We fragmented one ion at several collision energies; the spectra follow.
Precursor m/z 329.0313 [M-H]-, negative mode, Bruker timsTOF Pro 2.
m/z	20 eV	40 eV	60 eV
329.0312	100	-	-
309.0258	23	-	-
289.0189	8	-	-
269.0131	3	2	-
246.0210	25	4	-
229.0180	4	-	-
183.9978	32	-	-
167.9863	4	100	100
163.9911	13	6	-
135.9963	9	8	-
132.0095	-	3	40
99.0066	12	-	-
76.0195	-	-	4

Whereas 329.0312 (C14H9ClF3N2O2-) is the most intense fragment under gentle conditions, 167.9863 (C7H3ClNO2-) prevails under harsh ones.
FRAGMENTS: 309.0258 C14H8ClF2N2O2-; 167.9863 C7H3ClNO2-; 163.9911 C8H3ClNO-; 132.0095 C7H2NO2-; 99.0066 C2H2F3O-
FORMULA: C14H10ClF3N2O2
SMILES: O=C(Nc1ccc(Cl)cc1OCC(F)(F)F)c1ccncc1
NAME: N-[4-chloro-2-(2,2,2-trifluoroethoxy)phenyl]pyridine-4-carboxamide
